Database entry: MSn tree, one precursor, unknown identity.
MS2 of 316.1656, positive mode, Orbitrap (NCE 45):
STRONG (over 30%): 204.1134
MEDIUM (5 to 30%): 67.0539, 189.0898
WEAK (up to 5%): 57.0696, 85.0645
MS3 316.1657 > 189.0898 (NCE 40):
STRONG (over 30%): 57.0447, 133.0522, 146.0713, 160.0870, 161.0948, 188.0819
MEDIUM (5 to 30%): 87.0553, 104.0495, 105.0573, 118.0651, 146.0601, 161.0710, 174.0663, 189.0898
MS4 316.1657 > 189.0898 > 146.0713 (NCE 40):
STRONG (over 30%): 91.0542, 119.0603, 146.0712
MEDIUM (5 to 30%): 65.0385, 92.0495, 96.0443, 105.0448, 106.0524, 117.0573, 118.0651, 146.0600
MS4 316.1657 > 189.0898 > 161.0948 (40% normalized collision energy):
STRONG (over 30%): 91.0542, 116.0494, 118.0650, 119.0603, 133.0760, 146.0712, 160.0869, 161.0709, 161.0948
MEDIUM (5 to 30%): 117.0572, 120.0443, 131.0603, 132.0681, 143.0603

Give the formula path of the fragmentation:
C17H22N3O3+ -(C7H11O2)-> C10H11N3O+ -(C2H3O)-> C8H8N3+
C17H22N3O3+ -(C7H11O2)-> C10H11N3O+ -(CO)-> C9H11N3+
{"adduct": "[M+H]+", "formula": "C17H21N3O3", "smiles": "C1COCCC1C(=O)Nc1cc(-c2cccc(OC)c2)nn1C"}
